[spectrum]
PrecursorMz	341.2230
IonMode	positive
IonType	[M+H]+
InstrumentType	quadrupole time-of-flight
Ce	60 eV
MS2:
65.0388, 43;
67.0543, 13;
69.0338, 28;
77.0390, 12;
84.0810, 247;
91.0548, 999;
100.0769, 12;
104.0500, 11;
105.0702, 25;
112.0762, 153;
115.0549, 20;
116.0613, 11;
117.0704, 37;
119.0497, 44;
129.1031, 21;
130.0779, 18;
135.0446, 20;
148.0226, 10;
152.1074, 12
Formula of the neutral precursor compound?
C21H28N2O2
SMILES:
O=C(NC(Cc1ccccc1)C1CC1)C1CCCN(C(=O)C2CC2)C1
